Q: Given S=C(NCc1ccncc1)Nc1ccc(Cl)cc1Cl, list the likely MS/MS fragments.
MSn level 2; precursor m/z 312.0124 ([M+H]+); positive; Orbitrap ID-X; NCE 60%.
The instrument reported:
151.0323: 13
124.0213: 4
118.0523: 6
109.0758: 3
93.0570: 100
80.0491: 5
